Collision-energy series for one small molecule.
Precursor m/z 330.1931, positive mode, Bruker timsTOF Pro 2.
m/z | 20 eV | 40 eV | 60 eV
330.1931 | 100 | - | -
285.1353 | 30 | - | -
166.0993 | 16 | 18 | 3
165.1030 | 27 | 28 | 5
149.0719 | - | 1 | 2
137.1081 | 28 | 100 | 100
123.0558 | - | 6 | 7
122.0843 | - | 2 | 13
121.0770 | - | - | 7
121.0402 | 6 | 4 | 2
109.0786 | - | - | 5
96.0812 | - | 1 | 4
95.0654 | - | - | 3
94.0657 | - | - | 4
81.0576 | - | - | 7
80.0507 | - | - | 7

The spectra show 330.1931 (C17H24N5O2+) as the strongest signal at low energy, with 137.1081 (C8H13N2+) taking its place at high energy.
ADDUCT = [M+H]+
FRAGMENTS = 285.1353 C15H17N4O2+; 166.0993 C8H12N3O+; 165.1030 C9H13N2O+; 137.1081 C8H13N2+; 122.0843 C7H10N2+
FORMULA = C17H23N5O2
SMILES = Cc1nn(C)c(C)c1C(C)C(=O)Nc1ccc(C(=O)N(C)C)cn1
